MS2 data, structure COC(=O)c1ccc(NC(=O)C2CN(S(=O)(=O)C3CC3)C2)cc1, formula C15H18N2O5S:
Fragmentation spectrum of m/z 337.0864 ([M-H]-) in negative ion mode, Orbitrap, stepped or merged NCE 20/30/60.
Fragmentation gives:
masses: [41.0027,150.0553,174.0222,204.0656,337.0857]
heights: [47,3,25,100,33]
label: ["C2HO-","C8H8NO2-","C6H8NO3S-","C11H10NO3-","C15H17N2O5S-"]
